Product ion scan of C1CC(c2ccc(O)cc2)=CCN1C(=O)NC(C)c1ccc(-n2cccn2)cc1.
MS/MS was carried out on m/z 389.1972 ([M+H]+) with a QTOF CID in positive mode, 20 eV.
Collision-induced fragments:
145.0775 5 C9H9N2+
159.0788 4
171.0922 100 C11H11N2+
202.0872 8 C12H12NO2+
214.0977 3 C12H12N3O+
219.1133 8 C12H15N2O2+
245.1294 6 C14H17N2O2+
389.1977 11 C23H25N4O2+
